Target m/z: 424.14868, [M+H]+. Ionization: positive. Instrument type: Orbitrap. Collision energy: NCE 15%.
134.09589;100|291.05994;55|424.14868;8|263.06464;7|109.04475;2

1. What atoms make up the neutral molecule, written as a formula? C23H22FN3O2S
2. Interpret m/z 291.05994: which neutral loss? C9H11N
3. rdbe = 14
4. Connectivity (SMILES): c12ccccc1CN(C(=O)Cc1c(C)[nH]c(SCc3ccccc3F)nc1=O)CC2
